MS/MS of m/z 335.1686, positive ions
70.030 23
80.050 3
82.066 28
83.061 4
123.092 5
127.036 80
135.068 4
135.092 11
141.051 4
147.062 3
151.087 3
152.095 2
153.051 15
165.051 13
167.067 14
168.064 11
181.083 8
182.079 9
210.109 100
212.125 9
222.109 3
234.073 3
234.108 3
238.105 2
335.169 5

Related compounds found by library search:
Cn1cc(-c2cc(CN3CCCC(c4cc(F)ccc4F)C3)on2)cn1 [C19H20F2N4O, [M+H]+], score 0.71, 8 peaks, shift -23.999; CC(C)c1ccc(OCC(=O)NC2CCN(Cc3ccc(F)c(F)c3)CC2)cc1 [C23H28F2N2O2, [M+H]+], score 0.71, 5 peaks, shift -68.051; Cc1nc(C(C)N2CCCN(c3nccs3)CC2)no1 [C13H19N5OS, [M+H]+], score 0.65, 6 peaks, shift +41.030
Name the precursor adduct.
[M+H]+
Neutral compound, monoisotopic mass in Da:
334.1605
Formulas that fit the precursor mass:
C17H20F2N4O (+2.4 ppm), C15H25F2N2O2P (-2.5 ppm), C13H26ClF3N2O2 (-6.5 ppm), C16H28ClFN2S (-9.7 ppm); 38 CHNOPSFCl formulas within 10 ppm
State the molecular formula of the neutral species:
C17H20F2N4O
SMILES:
CCn1nncc1C(=O)N1CCC(Cc2ccc(F)c(F)c2)CC1
MS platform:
Bruker timsTOF Pro 2
Energy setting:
40 eV
Collision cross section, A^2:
184.6
